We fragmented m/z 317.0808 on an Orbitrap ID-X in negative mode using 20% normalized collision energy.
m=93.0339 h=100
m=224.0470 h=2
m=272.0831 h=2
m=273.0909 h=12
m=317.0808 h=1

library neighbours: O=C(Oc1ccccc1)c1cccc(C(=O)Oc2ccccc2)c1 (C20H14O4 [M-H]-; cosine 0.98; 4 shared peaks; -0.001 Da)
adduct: [M-H]-
formula: C20H14O4
precursor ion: C20H13O4-
fragments: 273.0909 C19H13O2-, 93.0339 C6H5O-
class: Organoheterocyclic compounds > Benzofurans > Benzofuranones
smiles: c1cc(O)ccc1C1(c2ccc(O)cc2)OC(=O)c2ccccc21
name: phenolphthalein
